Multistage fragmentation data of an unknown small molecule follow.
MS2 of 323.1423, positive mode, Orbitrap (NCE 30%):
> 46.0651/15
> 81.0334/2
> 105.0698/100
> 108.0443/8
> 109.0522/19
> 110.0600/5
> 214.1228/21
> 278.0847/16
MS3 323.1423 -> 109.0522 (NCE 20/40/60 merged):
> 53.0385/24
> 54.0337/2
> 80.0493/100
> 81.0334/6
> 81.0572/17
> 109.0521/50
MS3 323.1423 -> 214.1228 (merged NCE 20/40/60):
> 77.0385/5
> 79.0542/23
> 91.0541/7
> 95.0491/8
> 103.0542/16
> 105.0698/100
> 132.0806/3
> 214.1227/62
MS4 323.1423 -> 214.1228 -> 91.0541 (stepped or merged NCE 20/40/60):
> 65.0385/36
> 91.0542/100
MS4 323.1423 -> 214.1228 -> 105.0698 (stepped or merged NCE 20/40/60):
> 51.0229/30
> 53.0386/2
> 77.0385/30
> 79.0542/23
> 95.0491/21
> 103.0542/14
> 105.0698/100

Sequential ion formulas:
C16H23N2O3S+ -(C10H16NO2S)-> C6H7NO+
- Ion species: [M+H]+
- Assigned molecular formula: C16H22N2O3S
- Proposed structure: CN(C)C(CNS(=O)(=O)CCc1ccccc1)c1ccco1
